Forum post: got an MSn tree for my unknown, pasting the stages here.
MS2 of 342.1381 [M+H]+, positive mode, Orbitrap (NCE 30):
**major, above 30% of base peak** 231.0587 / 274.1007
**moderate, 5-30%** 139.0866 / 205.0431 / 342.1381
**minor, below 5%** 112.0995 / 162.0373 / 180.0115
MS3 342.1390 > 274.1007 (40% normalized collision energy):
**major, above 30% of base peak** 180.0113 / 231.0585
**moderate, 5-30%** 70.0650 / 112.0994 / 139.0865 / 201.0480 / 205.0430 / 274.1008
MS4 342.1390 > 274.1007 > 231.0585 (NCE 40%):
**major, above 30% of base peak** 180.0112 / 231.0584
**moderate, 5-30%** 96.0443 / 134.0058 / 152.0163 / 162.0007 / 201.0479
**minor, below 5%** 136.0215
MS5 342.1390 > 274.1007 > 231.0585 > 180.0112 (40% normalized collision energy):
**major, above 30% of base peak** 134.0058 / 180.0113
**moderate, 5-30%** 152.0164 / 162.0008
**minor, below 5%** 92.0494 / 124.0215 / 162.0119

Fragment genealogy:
C17H20N5OS+ -(C3H4N2)-> C14H16N3OS+ -(C2H5N)-> C12H11N2OS+
Molecular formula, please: C17H19N5OS. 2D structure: O=C(c1nc2ccccc2s1)N1CCN(CCn2cccn2)CC1. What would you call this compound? (4-(2-(1H-pyrazol-1-yl)ethyl)piperazin-1-yl)(benzo)d(thiazol-2-yl)methanone.
